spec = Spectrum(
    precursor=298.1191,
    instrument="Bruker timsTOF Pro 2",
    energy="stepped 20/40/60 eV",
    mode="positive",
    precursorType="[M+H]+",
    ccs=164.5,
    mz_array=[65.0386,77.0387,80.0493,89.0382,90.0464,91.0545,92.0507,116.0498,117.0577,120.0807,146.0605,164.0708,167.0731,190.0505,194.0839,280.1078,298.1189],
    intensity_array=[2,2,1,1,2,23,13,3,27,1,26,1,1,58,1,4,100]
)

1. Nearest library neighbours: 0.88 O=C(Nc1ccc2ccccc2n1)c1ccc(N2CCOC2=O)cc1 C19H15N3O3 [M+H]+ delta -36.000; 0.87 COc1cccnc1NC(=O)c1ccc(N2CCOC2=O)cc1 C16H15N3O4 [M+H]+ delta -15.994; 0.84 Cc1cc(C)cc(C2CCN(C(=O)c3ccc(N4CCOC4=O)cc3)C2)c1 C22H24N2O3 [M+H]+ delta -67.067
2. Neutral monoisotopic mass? 297.1113
3. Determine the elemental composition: C16H15N3O3
4. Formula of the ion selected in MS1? C16H16N3O3+
5. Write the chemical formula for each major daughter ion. 280.1078 C16H14N3O2+, 190.0505 C10H8NO3+, 146.0605 C9H8NO+, 117.0577 C8H7N+, 92.0507 C6H6N+
6. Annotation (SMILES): c1cc(N2CCOC2=O)ccc1C(=O)NCc1cccnc1
